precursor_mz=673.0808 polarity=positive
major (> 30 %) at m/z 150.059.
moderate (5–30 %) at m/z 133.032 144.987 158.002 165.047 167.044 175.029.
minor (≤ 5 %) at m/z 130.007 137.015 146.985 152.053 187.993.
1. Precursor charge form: [2M+H]+
2. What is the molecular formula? C12H17ClN2O3S2
3. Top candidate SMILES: O=C(NCCc1ccc(Cl)s1)NC1CCCS(=O)(=O)C1
4. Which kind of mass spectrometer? Bruker timsTOF Pro 2
5. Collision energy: 60 eV
6. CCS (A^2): 240.6
